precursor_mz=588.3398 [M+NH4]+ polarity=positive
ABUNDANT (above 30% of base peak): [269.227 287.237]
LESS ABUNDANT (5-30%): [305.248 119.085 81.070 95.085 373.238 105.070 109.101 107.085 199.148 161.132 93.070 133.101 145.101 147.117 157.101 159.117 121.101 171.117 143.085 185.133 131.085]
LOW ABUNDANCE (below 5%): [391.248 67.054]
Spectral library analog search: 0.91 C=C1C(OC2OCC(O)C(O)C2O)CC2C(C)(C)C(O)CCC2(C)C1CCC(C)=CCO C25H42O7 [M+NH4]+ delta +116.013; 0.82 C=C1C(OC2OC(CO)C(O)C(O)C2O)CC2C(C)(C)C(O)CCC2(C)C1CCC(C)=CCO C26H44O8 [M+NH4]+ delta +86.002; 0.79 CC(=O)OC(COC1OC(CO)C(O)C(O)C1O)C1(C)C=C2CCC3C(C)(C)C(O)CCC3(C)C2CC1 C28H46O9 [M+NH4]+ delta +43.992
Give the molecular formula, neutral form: C29H46O11
Write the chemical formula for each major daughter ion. 373.238 C23H33O4+; 305.248 C20H33O2+; 287.237 C20H31O+; 269.227 C20H29+; 119.085 C9H11+; 105.070 C8H9+; 95.085 C7H11+; 81.070 C6H9+
Top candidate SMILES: C(C=C(C)CCC1C(=C)C(OC2OC(CO)C(O)C(O)C2O)CC2C(C)(C)C(O)CCC12C)OC(=O)CC(=O)O
Which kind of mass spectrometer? Orbitrap ID-X
Collision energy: stepped or merged NCE 15/20/60
